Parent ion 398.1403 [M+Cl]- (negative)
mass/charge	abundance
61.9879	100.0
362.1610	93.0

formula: C17H22FN5O3
smiles: c1(Cn2nnc(NC(=O)N3CC(C)OC(CO)C3)c2C)cccc(F)c1
instrument: Orbitrap ID-X
collision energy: merged NCE 15/20/60
